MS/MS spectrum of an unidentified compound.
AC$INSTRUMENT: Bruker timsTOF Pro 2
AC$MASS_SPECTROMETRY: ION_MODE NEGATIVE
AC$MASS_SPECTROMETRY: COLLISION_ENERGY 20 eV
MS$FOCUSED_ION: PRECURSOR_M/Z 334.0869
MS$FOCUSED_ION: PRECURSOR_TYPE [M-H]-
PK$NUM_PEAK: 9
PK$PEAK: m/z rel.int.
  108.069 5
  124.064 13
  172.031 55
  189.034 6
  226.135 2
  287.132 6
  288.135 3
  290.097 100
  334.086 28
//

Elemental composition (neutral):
C15H17N3O4S
Top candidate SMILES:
CC(C)c1nc(S(=O)(=O)N2CCc3cccc(C(=O)O)c32)c[nH]1
